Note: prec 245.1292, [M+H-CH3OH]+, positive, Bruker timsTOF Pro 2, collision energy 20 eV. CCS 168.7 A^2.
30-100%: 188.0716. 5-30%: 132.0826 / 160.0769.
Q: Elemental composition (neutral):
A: C15H20N2O3
Q: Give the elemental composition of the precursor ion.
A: C14H17N2O2+
Q: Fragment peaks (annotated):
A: 188.0716 C11H10NO2+; 160.0769 C10H10NO+; 132.0826 C9H10N+
Q: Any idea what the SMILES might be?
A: CCN1CC(C(=O)Nc2ccccc2COC)CC1=O
Q: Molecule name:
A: 1-ethyl-N-[2-(methoxymethyl)phenyl]-5-oxopyrrolidine-3-carboxamide
